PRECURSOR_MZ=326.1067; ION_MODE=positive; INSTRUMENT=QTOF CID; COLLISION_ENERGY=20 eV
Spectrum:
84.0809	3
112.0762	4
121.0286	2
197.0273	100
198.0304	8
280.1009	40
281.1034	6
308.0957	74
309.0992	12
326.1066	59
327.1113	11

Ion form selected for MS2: [M+H]+. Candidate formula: C15H19NO5S. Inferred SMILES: O=C(c1ccc(S(=O)(=O)CC)cc1)N1CCCC(C(=O)O)C1.
